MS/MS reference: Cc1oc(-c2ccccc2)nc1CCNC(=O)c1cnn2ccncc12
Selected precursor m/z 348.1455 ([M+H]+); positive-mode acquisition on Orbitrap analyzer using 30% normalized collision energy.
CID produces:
DOMINANT at m/z 83.049 / 146.035 / 186.091.
INTERMEDIATE at m/z 229.097.
MINOR at m/z 104.049 / 174.091 / 348.145.
